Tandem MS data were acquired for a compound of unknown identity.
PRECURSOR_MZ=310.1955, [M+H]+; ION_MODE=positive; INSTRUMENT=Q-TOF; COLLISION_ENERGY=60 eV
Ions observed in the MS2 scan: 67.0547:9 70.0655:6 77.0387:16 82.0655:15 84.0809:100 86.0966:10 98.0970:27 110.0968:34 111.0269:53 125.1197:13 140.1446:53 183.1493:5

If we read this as [M+H]+, the neutral should be 310.1955 - 1.0073 = 309.1882 Da.
Considering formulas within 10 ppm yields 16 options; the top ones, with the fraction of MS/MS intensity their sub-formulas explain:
C16H27N3OS +2.4 ppm, 100%
C13H25F2N3O3 +5.9 ppm, 95%
C9H24FN9S +7.4 ppm, 95%
C16H24FN3O2 +9.6 ppm, 85%
Most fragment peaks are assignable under C16H27N3OS, so it is kept (+2.4 ppm, RDBE 5).
Annotated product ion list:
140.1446 C9H18N+, loss of C7H10N2OS
125.1197 C8H15N+, loss of C8H13N2OS
111.0269 C6H7S+, loss of C10H21N3O
110.0968 C7H12N+, loss of C9H16N2OS
98.0970 C6H12N+, loss of C10H16N2OS
86.0966 C5H12N+, loss of C11H16N2OS
84.0809 C5H10N+, loss of C11H18N2OS; tetrahydropyridinium (piperidine type)
82.0655 C5H8N+, loss of C11H20N2OS
77.0387 C6H5+, loss of C10H23N3OS
Assign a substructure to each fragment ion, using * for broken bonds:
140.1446 *C1CCN(CC(C)C)CC1
111.0269 *CCc1ccsc1
82.0655 *C1CCN(*)CC1
Pretty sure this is CC(C)CN1CCC(NC(=O)NCCc2ccsc2)CC1 - formula checks out as C16H27N3OS.
